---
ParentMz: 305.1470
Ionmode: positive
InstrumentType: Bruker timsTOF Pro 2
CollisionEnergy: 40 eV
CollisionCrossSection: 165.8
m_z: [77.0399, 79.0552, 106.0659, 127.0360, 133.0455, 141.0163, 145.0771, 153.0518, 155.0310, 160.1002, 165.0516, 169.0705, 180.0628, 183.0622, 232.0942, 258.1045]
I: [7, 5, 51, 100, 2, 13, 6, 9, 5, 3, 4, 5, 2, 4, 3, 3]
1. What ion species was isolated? [M+H]+
2. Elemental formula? C17H18F2N2O
3. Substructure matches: secondary amine, benzene ring, pyridine, aryl fluoride
4. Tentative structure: Cc1ccc(CNC2CCOC2c2ccc(F)c(F)c2)nc1
